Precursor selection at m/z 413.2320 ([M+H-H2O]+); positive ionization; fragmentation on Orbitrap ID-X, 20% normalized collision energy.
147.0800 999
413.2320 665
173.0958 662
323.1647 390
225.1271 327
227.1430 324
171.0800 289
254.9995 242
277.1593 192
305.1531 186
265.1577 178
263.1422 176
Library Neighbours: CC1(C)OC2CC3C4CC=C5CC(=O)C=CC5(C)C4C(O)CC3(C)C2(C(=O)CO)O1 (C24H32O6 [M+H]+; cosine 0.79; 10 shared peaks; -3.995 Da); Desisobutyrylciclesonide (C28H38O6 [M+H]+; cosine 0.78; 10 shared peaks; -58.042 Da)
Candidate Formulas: C25H34O6 (-0.6 ppm), C18H34N6O4S (-2.2 ppm), C23H34ClF3N2 (-2.3 ppm), C14H27F5N10 (+2.9 ppm); 50 CHNOPSFCl formulas within 5 ppm
Formula: C25H34O6
Precursor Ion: C25H33O5+
Class: Steroids and steroid derivatives / Hydroxysteroids
Name: budesonide
Smiles: CCCC1OC2CC3C4CCC5=CC(=O)C=CC5(C)C4C(O)CC3(C)C2(C(=O)CO)O1
